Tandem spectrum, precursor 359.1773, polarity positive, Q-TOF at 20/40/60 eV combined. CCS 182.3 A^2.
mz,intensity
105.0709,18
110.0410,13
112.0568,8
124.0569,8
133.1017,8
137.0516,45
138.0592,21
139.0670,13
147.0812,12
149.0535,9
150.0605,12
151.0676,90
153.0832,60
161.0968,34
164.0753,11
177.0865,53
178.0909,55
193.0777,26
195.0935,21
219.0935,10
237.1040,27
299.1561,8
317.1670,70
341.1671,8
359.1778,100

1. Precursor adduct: [M+H]+
2. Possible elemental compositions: C15H27ClN6S (-1.7 ppm), C20H23FN2O3 (+2.1 ppm), C20H26ClF3 (+7.0 ppm); 66 CHNOPSFCl formulas within 10 ppm
3. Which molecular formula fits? C20H23FN2O3
4. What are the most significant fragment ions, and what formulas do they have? 317.1670 C18H22FN2O2+, 153.0832 C8H10FN2+, 151.0676 C8H8FN2+
5. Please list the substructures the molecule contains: lactam, alcohol, aniline nitrogen, benzene ring, aryl fluoride
6. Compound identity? 5-[3-(2,4-dimethylphenoxy)-2-hydroxypropyl]-8-fluoro-2,3,4,5-tetrahydro-1H-1,5-benzodiazepin-2-one
7. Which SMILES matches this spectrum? Cc1ccc(OCC(O)CN2CCC(=O)Nc3cc(F)ccc32)c(C)c1
